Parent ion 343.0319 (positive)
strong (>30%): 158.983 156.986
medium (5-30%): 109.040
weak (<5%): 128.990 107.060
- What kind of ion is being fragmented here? [M+H]+
- Formula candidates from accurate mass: C8H12Cl2N6O5 (0.0 ppm), C13H9F6O2P (+0.5 ppm), C14H12ClFN2O3S (+1.5 ppm), C10H18Cl2F2O4S (-7.2 ppm), C9H8FN8O2PS (+9.8 ppm); 142 CHNOPSFCl formulas within 10 ppm
- Formula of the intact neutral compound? C14H12ClFN2O3S
- Key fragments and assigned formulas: 128.990 C6H3ClF+
- Structure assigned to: 4-chloro-2-fluoro-N-(4-methanesulfonamidophenyl)benzamide
- Assigned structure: CS(=O)(=O)Nc1ccc(NC(=O)c2ccc(Cl)cc2F)cc1
- MS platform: Bruker timsTOF Pro 2
- Collision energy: 40 eV
- CCS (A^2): 180.5
